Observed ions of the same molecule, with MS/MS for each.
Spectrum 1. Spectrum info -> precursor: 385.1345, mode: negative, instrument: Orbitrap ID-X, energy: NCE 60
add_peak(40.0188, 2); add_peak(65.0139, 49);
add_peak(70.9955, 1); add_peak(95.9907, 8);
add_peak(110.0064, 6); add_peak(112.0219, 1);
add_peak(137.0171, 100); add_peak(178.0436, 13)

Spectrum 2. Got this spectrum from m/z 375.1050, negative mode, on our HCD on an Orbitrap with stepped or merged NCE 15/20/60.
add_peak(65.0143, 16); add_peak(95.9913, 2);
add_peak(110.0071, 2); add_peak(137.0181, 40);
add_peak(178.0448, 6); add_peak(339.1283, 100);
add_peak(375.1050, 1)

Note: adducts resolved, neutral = 340.1363 from 385.1345 as [M+HCOO]-; 340.1356 from 375.1050 as [M+Cl]-.
- Predicted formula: C18H20N4OS
- For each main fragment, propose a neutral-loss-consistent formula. from the [M+HCOO]- precursor, 178.0436 C8H8N3S-, 110.0064 C5H4NS-, 95.9907 C4H2NS-, 65.0139 C3HN2-
- Common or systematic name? 3-(2,4-dimethylthiazol-5-yl)-N-(3-phenylpropyl)-1H-pyrazole-5-carboxamide
- Structure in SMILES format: Cc1nc(C)c(-c2cc(C(=O)NCCCc3ccccc3)n[nH]2)s1
